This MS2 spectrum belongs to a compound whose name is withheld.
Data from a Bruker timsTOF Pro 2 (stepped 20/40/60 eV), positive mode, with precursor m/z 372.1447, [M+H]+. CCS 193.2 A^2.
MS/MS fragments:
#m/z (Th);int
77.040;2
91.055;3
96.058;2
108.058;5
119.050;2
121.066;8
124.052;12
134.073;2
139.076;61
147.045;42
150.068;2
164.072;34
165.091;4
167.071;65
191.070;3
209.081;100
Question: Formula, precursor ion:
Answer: C20H22NO6+
Question: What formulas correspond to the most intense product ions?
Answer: 209.081 C11H13O4+, 167.071 C9H11O3+, 164.072 C9H10NO2+, 147.045 C9H7O2+, 139.076 C8H11O2+, 124.052 C7H8O2+, 121.066 C8H9O+, 108.058 C7H8O+
Question: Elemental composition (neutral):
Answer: C20H21NO6
Question: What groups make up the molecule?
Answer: carboxylic acid; amide; methoxy; benzene ring
Question: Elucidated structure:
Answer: COc1ccc(C(CC(=O)O)NC(=O)c2ccc3c(c2)CCO3)cc1OC
